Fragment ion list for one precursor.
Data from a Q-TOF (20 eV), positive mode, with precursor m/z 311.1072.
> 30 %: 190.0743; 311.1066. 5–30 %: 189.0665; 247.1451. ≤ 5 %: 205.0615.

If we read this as [M+H]+, the neutral should be 311.1072 - 1.0073 = 310.0999 Da.
Elemental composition C14H18N2O4S (+3.9 ppm, RDBE 7), picked from 56 formulas within 10 ppm.
Assigned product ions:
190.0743 C10H10N2O2+, loss of C4H9O2S
189.0665 C10H9N2O2+, loss of C4H10O2S
Possible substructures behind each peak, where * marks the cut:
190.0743 *Cc1nc2ccc(OC)cc2c(=O)[nH]1
189.0665 *Cc1nc2ccc(OC)cc2c(=O)[nH]1
Identified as CCCCS(=O)(=O)Cc1nc2ccc(OC)cc2c(=O)[nH]1 (molecular formula C14H18N2O4S).
